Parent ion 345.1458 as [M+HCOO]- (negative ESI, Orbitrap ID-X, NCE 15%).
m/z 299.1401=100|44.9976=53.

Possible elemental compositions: C9H22ClFN6O2 (-0.3 ppm), C17H20N2O3 (+0.7 ppm), C12H23F3N2OS (-2.4 ppm), C14H24ClF3O (+2.7 ppm); 16 CHNOPSFCl formulas within 5 ppm. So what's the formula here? C17H20N2O3. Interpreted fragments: 299.1401 C17H19N2O3-. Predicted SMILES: COc1ccc2nccc(C(=O)NCC3CCOCC3)c2c1.
